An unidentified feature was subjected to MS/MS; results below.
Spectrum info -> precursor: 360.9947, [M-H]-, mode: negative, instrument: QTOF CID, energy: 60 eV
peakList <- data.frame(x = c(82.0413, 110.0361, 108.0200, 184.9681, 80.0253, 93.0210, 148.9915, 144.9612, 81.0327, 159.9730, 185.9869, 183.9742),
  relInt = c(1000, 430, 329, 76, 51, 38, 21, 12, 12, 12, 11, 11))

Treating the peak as [M-H]- leaves a neutral of 360.9947 + 1.0073 = 362.0020 Da.
167 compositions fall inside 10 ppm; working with C12H12Cl2N4O3S (+3.5 ppm; RDBE 8).
The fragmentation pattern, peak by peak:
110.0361 C4H4N3O-, loss of C8H7Cl2NO2S
108.0200 C4H2N3O-, loss of C8H9Cl2NO2S
93.0210 C3HN4-, loss of C9H10Cl2O3S
82.0413 C3H4N3-, loss of C9H7Cl2NO3S
80.0253 C3H2N3-, loss of C9H9Cl2NO3S
Confirmed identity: 4-(3,5-dichlorobenzenesulfonyl)-3-(1H-1,2,4-triazol-3-yl)morpholine, C12H12Cl2N4O3S, O=S(=O)(c1cc(Cl)cc(Cl)c1)N1CCOCC1c1nc[nH]n1
